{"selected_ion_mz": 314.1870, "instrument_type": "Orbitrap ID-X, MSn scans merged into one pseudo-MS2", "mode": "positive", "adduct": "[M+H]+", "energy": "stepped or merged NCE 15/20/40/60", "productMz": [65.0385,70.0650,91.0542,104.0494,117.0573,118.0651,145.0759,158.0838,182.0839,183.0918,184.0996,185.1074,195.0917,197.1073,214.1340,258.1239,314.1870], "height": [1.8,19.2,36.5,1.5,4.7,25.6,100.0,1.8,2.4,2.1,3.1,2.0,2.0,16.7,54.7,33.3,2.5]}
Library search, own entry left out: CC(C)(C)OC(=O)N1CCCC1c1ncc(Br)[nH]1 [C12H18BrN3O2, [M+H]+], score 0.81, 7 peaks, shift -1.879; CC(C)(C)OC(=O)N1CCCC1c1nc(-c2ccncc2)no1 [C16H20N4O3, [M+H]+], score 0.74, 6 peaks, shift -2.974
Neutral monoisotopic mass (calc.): 313.1790
What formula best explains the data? C18H23N3O2
Neutral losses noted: C4H8 (butene) to 258.1239, C5H8O2 (a Boc group, as isobutene + CO2) to 214.1340
Signature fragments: 70.0650 = pyrrolinium (proline/pyrrolidine immonium)
Which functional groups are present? carbamate; benzene ring; pyrrolidine; imidazole
Enter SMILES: c1(-c2cnc(C3CCCN3C(=O)OC(C)(C)C)[nH]2)ccccc1
